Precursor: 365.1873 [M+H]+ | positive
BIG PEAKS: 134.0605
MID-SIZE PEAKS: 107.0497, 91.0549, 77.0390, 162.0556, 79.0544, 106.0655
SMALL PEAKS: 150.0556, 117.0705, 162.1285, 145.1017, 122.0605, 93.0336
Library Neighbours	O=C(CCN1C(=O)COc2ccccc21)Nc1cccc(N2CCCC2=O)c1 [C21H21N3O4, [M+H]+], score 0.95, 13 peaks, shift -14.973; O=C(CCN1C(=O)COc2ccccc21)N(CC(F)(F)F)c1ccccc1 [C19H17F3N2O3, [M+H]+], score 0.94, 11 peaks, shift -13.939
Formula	C22H24N2O3
Diagnostic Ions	91.0549 = benzyl/tropylium, 77.0390 = phenyl
Smiles	O=C1COc2ccccc2N1CCC(=O)N1CCCC1Cc1ccccc1
Instrument	Bruker timsTOF Pro 2
Collision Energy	60 eV
Ccs	182.3
